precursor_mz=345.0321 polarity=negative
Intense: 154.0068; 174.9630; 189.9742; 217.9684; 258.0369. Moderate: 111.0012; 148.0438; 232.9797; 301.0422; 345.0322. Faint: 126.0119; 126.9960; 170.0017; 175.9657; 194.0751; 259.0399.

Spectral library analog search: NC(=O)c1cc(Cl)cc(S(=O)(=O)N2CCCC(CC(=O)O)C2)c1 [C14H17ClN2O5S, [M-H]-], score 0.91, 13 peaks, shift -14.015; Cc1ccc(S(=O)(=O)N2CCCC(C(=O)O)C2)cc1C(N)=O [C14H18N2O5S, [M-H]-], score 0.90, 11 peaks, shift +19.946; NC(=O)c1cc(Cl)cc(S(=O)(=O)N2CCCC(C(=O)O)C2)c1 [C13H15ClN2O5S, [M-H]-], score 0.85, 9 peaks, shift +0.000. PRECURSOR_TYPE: [M-H]-. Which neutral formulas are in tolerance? C13H15ClN2O5S (+1.0 ppm), C11H17ClFO7P (+2.7 ppm), C11H18Cl2FN2O3P (-6.5 ppm); 134 CHNOPSFCl formulas within 10 ppm. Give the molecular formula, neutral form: C13H15ClN2O5S. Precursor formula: C13H14ClN2O5S-. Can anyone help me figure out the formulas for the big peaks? 301.0422 C12H14ClN2O3S-, 258.0369 C11H13ClNO2S-, 232.9797 C7H6ClN2O3S-, 217.9684 C7H5ClNO3S-, 189.9742 C6H5ClNO2S-, 174.9630 C6H4ClO2S-, 154.0068 C7H5ClNO-, 148.0438 C5H10NO2S-. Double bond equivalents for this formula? 7. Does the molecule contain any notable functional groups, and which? carboxylic acid; amide; sulfonamide; benzene ring; piperidine; aryl chloride. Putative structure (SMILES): NC(=O)c1cc(Cl)cc(S(=O)(=O)N2CCC(C(=O)O)CC2)c1. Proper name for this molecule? 1-(3-carbamoyl-5-chlorobenzenesulfonyl)piperidine-4-carboxylic acid. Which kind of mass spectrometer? Bruker timsTOF Pro 2. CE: 40 eV. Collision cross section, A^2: 169.1.
